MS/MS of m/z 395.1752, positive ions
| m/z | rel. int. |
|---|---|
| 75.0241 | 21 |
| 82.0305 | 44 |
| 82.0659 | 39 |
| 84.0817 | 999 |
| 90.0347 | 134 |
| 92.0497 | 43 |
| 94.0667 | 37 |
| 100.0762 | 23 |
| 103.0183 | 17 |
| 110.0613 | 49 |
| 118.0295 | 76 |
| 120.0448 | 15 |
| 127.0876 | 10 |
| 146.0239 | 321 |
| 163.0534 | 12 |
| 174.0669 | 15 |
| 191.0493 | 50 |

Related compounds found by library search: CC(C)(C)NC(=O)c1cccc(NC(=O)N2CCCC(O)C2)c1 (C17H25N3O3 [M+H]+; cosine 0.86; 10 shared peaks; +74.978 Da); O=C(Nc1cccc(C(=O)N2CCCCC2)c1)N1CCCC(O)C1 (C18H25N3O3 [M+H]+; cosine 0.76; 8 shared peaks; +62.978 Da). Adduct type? [M+H]+. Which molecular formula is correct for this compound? C18H26N4O4S. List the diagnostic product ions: 84.0817 = tetrahydropyridinium (piperidine type). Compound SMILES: NC(=O)c1cccc(NC(=O)N2CCCC(S(=O)(=O)NC3CCCC3)C2)c1. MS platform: Bruker timsTOF Pro 2. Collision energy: 60 eV. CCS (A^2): 196.3.
